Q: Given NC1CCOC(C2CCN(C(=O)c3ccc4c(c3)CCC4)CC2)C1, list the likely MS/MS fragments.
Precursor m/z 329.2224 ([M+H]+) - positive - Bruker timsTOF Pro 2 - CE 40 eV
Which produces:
145.065:100[C10H9O+] 117.070:14[C9H9+] 115.055:6[C9H7+]
Collision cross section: 187.1
